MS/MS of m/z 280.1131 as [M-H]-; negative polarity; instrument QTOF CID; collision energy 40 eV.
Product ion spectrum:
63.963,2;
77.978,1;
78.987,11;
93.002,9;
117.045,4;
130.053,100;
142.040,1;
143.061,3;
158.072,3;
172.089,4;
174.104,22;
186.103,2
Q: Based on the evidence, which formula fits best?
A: C13H19N3O2S
Q: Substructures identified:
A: tertiary amine, benzene ring, pyrazole
Q: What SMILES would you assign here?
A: CCN(CCS(C)(=O)=O)Cc1ccc2cn[nH]c2c1
